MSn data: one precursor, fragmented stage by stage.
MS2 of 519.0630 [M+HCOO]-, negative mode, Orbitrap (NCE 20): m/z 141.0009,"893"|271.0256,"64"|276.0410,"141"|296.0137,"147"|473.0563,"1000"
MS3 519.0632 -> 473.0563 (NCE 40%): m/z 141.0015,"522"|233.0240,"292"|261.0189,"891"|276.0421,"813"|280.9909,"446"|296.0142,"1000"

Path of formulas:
C23H20ClN2O8S- -(CH2O2)-> C22H18ClN2O6S-
1. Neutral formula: C22H19ClN2O6S
2. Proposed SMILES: COc1ccc(Cl)cc1N(CC(=O)Nc1ccc2c(c1)OCO2)S(=O)(=O)c1ccccc1
